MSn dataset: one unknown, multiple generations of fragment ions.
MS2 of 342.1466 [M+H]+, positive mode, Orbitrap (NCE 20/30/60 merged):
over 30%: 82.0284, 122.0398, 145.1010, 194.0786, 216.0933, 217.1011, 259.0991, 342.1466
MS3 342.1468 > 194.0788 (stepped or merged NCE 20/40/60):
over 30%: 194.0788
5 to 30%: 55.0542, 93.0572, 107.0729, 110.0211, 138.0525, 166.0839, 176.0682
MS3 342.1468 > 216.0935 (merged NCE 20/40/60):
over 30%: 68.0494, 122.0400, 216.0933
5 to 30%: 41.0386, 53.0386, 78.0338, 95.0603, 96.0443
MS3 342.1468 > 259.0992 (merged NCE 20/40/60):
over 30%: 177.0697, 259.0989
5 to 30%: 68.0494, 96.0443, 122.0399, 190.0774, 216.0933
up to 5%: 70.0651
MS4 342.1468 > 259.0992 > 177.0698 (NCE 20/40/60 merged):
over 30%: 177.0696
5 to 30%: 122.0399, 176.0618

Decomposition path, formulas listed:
C16H17FN7O+ -(C4H6N4O)-> C12H11FN3+
C16H17FN7O+ -(C3H5N3)-> C13H12FN4O+ -(C4H4NO)-> C9H8FN3+
{"formula": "C16H16FN7O", "smiles": "Cn1nncc1C(=O)NC1CCc2nnc(-c3ccc(F)cc3)n2C1"}
